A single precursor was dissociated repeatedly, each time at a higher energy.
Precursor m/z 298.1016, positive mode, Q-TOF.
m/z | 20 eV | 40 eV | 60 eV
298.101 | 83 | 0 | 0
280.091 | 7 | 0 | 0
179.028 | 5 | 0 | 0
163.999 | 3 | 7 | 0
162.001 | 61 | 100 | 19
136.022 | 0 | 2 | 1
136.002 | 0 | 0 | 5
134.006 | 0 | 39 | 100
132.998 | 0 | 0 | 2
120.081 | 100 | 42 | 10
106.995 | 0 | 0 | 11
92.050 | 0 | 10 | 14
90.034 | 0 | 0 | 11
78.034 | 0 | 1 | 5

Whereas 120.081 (C8H10N+) is the most intense fragment under gentle conditions, 134.006 (C7H4NS+) prevails under harsh ones.
ADDUCT	[M+H]+
FRAGMENTS	162.001 C8H4NOS+; 134.006 C7H4NS+; 120.081 C8H10N+; 92.050 C6H6N+; 90.034 C6H4N+
FORMULA	C16H15N3OS
SMILES	CCC(NC(=O)c1ccc2ncsc2c1)c1ccccn1
